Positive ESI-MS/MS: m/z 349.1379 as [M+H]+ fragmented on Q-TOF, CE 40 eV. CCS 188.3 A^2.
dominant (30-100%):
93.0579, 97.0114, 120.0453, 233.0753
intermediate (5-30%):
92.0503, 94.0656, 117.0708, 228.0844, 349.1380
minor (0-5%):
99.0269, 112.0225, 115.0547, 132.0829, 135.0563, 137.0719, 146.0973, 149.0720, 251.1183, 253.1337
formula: C21H20N2OS
smiles: O=C(Cc1cccnc1)N(Cc1cccs1)C1Cc2ccccc2C1
